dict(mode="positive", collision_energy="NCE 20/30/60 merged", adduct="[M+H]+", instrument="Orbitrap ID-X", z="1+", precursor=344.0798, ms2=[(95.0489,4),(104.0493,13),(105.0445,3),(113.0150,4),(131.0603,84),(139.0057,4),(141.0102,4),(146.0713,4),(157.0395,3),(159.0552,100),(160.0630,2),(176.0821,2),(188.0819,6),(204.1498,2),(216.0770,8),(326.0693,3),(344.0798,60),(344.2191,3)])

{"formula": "C17H14ClN3O3", "smiles": "O=C(COc1ccc(Cl)cc1)NCc1nccnc1-c1ccoc1"}
